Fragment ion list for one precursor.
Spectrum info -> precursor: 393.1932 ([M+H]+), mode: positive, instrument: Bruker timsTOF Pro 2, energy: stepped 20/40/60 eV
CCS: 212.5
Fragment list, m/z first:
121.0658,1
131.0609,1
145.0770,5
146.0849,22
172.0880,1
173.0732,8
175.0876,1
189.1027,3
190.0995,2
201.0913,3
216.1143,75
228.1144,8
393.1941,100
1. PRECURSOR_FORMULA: C22H25N4O3+
2. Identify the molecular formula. C22H24N4O3
3. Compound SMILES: c1(CN2CCC(NC(=O)c3ccc4nc(C)n(C)c4c3)C2=O)ccc(OC)cc1
